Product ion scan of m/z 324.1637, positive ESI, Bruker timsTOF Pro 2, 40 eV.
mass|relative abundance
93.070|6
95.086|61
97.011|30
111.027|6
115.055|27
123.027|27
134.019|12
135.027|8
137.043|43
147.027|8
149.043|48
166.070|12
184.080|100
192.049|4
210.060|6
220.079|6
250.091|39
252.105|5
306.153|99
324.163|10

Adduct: [M+H]+
Formula: C17H25NO3S
Smiles: CCC1CC(C(=O)N2CC(CO)C(c3ccsc3)C2)CCO1
